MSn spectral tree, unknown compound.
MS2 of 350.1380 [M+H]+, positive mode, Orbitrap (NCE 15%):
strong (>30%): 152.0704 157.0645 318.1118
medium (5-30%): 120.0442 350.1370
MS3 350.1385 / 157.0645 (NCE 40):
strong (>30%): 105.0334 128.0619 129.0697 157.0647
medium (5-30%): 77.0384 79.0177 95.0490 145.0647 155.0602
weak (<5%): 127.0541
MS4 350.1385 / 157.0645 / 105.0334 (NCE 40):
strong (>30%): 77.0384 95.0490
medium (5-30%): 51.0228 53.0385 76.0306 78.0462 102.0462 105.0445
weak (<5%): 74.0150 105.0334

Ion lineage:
C21H20NO4+, minus C10H11NO3 gives C11H9O+, minus C4H4 gives C7H5O+
Determine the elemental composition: C21H19NO4
What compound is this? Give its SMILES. COC(=O)c1ccccc1NC(=O)CCc1ccc(-c2ccccc2)o1
